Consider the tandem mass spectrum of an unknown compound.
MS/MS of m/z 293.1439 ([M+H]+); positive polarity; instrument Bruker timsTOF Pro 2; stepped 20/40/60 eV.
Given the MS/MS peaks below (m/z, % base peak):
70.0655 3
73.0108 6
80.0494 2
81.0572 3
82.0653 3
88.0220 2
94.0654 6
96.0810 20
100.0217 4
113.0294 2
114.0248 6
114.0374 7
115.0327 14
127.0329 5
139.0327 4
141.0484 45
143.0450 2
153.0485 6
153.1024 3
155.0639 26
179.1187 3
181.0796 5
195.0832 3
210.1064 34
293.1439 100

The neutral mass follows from [M+H]+ as 293.1439 - 1.0073 = 292.1366 Da.
My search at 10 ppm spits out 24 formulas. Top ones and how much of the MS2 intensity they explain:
C11H21FN4O2S -1.0 ppm, 99%
C12H25N2O2PS -2.8 ppm, 82%
C14H20N4OS +2.9 ppm, 99%
Tie-break: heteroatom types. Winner C14H20N4OS (+2.9 ppm, RDBE 7); runner-up C11H21FN4O2S needs more element kinds.
Fragment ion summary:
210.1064 C10H16N3S+, loss of C4H5NO
155.0639 C7H11N2S+, loss of C7H10N2O
141.0484 C6H9N2S+, loss of C8H12N2O
115.0327 C4H7N2S+, loss of C10H14N2O
96.0810 C6H10N+, loss of C8H11N3OS
Spectrum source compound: Cc1csc(N2CCN(Cc3cc(C)on3)CC2C)n1, C14H20N4OS.
